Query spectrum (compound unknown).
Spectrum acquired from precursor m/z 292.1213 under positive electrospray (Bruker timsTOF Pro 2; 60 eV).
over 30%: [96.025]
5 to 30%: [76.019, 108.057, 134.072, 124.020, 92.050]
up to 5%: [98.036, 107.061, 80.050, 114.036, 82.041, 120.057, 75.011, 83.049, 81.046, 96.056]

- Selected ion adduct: [M+H]+
- Formula: C13H14FN5O2
- Inferred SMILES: O=C(NCC1CCC(c2ncn[nH]2)O1)c1ncccc1F
- Exam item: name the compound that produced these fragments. 3-fluoro-N-{[(2R,5S)-5-(1H-1,2,4-triazol-5-yl)oxolan-2-yl]methyl}pyridine-2-carboxamide
